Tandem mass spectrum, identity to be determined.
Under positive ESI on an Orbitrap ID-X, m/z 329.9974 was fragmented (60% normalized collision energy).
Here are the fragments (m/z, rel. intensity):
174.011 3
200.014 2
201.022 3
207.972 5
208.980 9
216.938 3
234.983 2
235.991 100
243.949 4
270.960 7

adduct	[M+H]+
formula	C13H10Cl3N3O
smiles	CNC(=O)c1ccc(-c2cc(Cl)cc(Cl)c2Cl)c(N)n1
